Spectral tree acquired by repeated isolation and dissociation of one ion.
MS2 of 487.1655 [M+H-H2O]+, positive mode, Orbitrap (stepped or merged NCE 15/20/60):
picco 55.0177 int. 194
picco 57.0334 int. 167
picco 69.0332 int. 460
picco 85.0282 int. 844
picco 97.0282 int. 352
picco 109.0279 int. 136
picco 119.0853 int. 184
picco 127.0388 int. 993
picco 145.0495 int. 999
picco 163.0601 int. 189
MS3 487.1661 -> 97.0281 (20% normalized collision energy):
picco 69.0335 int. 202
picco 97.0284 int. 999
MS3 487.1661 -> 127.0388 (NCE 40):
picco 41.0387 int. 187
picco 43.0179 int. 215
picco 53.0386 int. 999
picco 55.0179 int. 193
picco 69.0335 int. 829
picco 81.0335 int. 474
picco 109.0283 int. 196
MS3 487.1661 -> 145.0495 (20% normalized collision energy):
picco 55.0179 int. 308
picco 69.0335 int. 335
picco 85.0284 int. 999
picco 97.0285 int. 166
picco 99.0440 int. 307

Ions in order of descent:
C18H31O15+ -(C13H26O13)-> C5H5O2+
C18H31O15+ -(C12H24O12)-> C6H7O3+
C18H31O15+ -(C12H22O11)-> C6H9O4+
formula	C18H32O16
smiles	OCC1OC(OC2C(O)C(CO)OC2(CO)OC2OC(CO)C(O)C(O)C2O)C(O)C(O)C1O
name	Melezitose
